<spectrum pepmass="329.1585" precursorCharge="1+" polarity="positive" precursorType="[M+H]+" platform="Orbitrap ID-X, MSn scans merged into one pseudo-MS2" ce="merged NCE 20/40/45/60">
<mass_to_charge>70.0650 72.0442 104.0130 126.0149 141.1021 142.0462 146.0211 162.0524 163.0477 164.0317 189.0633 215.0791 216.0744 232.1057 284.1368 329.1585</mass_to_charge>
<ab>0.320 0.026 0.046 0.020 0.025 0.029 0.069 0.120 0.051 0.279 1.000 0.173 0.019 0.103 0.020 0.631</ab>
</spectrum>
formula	C15H19F3N4O
groups	lactam; tertiary amine; pyridine; piperazine; trifluoromethyl
smiles	O=C1NCCCC1N1CCN(c2ccc(C(F)(F)F)cn2)CC1
